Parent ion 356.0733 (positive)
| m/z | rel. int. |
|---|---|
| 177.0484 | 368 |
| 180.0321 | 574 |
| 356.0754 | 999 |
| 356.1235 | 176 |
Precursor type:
[M+H]+
Formulas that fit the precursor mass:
C17H14ClN5S (+0.5 ppm), C9H18ClF3N3O4P (-4.3 ppm), C22H10FNO3 (+4.4 ppm); 60 CHNOPSFCl formulas within 5 ppm
Formula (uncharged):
C17H14ClN5S
Which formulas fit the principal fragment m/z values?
180.0321 C8H7ClN3+, 177.0484 C9H9N2S+
Tentative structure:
N#Cc1cnc(N2CCN(c3nc4ccccc4s3)CC2)c(Cl)c1
MS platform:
Orbitrap ID-X
Which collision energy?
NCE 20/45/60 merged
